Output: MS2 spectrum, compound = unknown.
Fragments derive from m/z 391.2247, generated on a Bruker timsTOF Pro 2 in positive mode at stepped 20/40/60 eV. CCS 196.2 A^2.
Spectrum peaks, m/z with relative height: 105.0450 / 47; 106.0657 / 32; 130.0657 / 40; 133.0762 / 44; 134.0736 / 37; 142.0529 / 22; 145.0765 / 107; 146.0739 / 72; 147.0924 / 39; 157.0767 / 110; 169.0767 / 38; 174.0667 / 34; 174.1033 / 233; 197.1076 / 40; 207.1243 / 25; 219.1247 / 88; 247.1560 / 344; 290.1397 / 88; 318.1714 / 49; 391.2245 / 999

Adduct [M+H]+ -> M = 391.2247 - 1.0073 = 390.2174 Da
Formula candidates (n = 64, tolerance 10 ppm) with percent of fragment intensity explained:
C19H27FN6O2 -1.4 ppm, 91%
C22H26N6O +1.6 ppm, 95%
C20H31N4O2P -2.7 ppm, 91%
C21H31ClN4O -3.1 ppm, 91%
On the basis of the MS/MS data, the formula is C22H26N6O (+1.6 ppm; 13 rings and double bonds).
Identify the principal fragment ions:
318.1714 C19H20N5+, loss of C3H7NO
290.1397 C17H16N5+, loss of C5H11NO
247.1560 C13H19N4O+, loss of C9H8N2
219.1247 C11H15N4O+, loss of C11H12N2
174.1033 C10H12N3+, loss of C12H15N3O
157.0767 C10H9N2+, loss of C12H18N4O
145.0765 C9H9N2+, loss of C13H18N4O
Parts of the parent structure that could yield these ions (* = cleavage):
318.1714 *c1nc(C)c(C)c(N2CCC(Nc3ccnc4ccccc34)C2)n1
247.1560 *C1CCN(c2nc(C(=O)N(C)C)nc(C)c2C)C1
174.1033 *c1nc(C)c(C)c(N2CCC(*)C2)n1
157.0767 *C(*)Nc1ccnc2ccccc12
Hence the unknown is Cc1nc(C(=O)N(C)C)nc(N2CCC(Nc3ccnc4ccccc34)C2)c1C, corresponding to C22H26N6O.
